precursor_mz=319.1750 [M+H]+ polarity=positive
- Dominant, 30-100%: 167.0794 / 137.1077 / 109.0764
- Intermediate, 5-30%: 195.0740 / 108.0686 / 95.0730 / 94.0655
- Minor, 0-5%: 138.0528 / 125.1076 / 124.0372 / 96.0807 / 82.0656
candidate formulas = C15H26O7 (-0.4 ppm), C13H26ClF3N2O (-2.7 ppm), C14H21F3N4O (+3.1 ppm), C16H22N4O3 (-4.6 ppm), C13H23FN4O4 (-8.2 ppm); 26 CHNOPSFCl formulas within 10 ppm
formula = C14H21F3N4O
precursor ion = C14H22F3N4O+
smiles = CCn1nc(C)c(CN2CCN(CC(F)(F)F)C(=O)C2)c1C
instrument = Bruker timsTOF Pro 2
collision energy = 40 eV
